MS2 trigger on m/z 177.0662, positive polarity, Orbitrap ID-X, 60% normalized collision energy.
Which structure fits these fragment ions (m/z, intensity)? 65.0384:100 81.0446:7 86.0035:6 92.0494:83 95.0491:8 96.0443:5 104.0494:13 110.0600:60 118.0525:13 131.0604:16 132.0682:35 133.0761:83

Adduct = [M+H]+
Candidate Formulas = C9H8N2O2 (+2.0 ppm), C6H9FN2O3 (-4.5 ppm)
Formula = C9H8N2O2
Fragments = 133.0761 C8H9N2+; 132.0682 C8H8N2+; 131.0604 C8H7N2+; 118.0525 C7H6N2+
Groups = carboxylic acid; pyridine; imidazole
Smiles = Cc1cccc2ncc(C(=O)O)n12
Name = 5-Methylimidazo[1,2-a]pyridine-3-carboxylic acid
